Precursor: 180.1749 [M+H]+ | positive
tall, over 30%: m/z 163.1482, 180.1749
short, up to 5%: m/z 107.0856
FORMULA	C12H21N
SMILES	CC12CC3CC(C)(C1)CC(N)(C3)C2
NAME	Memantine
INSTRUMENT	Orbitrap ID-X
COLLISION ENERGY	NCE 20
